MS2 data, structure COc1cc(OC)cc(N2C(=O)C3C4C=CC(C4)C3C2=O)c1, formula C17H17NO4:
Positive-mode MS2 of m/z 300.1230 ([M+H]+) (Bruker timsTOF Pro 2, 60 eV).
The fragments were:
122.037 : 100% C7H6O2+
107.014 : 58%
77.040 : 49% C6H5+
79.019 : 29%
92.026 : 26% C6H4O+
148.040 : 22% C8H6NO2+
192.066 : 18% C10H10NO3+
94.043 : 17% C6H6O+
149.048 : 17% C8H7NO2+
162.056 : 13% C9H8NO2+
191.058 : 10% C10H9NO3+
107.050 : 10% C7H7O+
177.043 : 10% C9H7NO3+
163.063 : 10% C9H9NO2+
134.061 : 9% C8H8NO+
155.071 : 9%
120.045 : 8% C7H6NO+
137.060 : 8% C8H9O2+
132.046 : 7% C8H6NO+
160.040 : 7% C9H6NO2+
CCS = 166.6
